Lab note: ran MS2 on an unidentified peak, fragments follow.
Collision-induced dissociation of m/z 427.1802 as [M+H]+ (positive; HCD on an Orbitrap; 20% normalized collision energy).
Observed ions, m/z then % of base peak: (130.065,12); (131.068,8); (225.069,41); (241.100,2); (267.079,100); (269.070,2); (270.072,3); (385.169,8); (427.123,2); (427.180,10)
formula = C22H26N4O3S
smiles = c12ccccc1c(CCNC(=O)c1sc(N(CC3CCCO3)C(C)=O)nc1C)c[nH]2
